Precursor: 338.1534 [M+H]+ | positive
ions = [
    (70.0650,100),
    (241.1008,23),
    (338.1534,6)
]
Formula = C16H23N3O3S
Fragments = 241.1008 C11H17N2O2S+, 70.0650 C4H8N+
Diagnostic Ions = 70.0650 = pyrrolinium (proline/pyrrolidine immonium)
Smiles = Cc1ccc(S(=O)(=O)N2CCN(C(=O)C3CCCN3)CC2)cc1
Instrument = Orbitrap ID-X
Collision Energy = NCE 30%
